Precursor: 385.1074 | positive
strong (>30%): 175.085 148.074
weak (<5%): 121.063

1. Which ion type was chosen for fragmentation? [M+H]+
2. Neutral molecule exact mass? 384.1005
3. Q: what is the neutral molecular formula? C17H16N6O3S
4. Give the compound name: N-[5-(4-methyl-4H-1,2,4-triazol-3-yl)pyridin-3-yl]-2-oxo-1,2,3,4-tetrahydroquinoline-6-sulfonamide
5. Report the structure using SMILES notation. Cn1cnnc1-c1cncc(NS(=O)(=O)c2ccc3c(c2)CCC(=O)N3)c1
6. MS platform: Orbitrap ID-X
7. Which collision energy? NCE 45
